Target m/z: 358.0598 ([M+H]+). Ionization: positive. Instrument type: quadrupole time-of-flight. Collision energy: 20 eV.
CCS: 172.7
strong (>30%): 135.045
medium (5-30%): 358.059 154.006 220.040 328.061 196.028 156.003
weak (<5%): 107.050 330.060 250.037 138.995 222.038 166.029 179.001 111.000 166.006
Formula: C17H12ClN3O4
Groups: amide; benzene ring; aryl chloride
Smiles: C1Oc2ccccc2OC1C(=O)Nc1nonc1-c1ccc(Cl)cc1
